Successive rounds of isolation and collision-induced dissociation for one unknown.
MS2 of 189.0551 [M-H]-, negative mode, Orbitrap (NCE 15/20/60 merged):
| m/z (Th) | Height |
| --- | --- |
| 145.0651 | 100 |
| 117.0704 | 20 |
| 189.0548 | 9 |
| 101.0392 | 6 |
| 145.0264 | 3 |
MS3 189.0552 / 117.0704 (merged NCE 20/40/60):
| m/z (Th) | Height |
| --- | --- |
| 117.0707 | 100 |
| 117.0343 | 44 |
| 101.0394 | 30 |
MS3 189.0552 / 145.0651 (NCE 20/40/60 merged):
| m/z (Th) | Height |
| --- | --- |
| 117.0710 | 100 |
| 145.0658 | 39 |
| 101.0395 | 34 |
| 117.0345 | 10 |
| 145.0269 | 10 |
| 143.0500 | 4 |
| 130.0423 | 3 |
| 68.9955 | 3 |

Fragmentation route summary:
C11H9O3-, minus C2O3 gives C9H9-
C11H9O3-, minus CO2 gives C10H9O-
Which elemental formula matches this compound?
C11H10O3
Best-matching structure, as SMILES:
c1ccc2oc(C(=O)O)c(CC)c2c1
